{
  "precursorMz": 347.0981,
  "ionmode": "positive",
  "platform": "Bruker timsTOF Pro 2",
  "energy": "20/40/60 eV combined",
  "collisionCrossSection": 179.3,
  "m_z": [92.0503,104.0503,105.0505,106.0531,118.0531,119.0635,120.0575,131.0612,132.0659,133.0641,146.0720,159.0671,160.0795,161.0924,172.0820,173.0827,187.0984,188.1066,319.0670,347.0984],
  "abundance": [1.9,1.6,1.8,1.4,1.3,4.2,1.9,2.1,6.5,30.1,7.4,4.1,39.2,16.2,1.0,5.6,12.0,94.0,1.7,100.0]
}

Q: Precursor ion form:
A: [M+H]+
Q: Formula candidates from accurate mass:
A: C17H21Cl2FO2 (+1.6 ppm), C8H17ClF2N8OS (+1.6 ppm), C16H15FN4O2S (+2.5 ppm), C9H17F6N2O3P (+7.9 ppm), C14H23N2O2PS2 (-8.8 ppm); 100 CHNOPSFCl formulas within 10 ppm
Q: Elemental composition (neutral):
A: C16H15FN4O2S
Q: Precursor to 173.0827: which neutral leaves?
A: C7H7FO2S
Q: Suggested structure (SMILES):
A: CCn1cnnc1-c1cccc(NS(=O)(=O)c2cccc(F)c2)c1
